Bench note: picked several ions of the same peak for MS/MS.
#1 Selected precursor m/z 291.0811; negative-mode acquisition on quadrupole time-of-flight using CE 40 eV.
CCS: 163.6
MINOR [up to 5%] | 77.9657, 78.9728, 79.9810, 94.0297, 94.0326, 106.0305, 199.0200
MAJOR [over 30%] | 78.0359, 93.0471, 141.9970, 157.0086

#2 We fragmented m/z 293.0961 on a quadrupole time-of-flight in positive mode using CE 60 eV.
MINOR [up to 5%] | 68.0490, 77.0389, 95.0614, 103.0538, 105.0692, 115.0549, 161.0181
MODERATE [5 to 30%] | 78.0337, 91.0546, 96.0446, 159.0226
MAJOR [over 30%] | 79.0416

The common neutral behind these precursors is 292.0884 from 291.0811 as [M-H]-; 292.0888 from 293.0961 as [M+H]+.
1. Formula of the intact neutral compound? C14H16N2O3S
2. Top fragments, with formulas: from the [M+H]+ precursor, 91.0546 C7H7+, 79.0416 C5H5N+, 78.0337 C5H4N+
3. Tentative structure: O=S(=O)(NC(CO)Cc1ccccc1)c1cccnc1
